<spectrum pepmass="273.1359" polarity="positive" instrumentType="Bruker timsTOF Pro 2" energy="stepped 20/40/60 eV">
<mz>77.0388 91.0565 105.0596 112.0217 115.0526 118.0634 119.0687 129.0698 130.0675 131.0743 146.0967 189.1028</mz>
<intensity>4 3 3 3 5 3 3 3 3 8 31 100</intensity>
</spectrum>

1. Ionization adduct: [M+H]+
2. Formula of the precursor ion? C14H17N4O2+
3. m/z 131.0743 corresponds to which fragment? C9H9N+
4. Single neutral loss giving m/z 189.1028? C3H4N2O
5. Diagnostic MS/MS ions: 91.0565 = benzyl/tropylium, 77.0388 = phenyl
6. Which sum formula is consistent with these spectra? C14H16N4O2
7. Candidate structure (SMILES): C1(=O)NCCc2ccc(NC(C)c3nc(C)no3)cc21
